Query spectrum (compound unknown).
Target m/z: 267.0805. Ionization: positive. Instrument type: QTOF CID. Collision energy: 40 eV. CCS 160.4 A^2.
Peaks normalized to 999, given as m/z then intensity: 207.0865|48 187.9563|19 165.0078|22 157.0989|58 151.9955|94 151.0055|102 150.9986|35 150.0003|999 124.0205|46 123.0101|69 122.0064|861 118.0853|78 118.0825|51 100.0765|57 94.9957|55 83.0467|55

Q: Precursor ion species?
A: [M+H]+
Q: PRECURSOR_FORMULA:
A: C12H15N2O3S+
Q: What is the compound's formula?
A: C12H14N2O3S
Q: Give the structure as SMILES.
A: O=C(NCC1COCC1O)c1cc2sccc2[nH]1
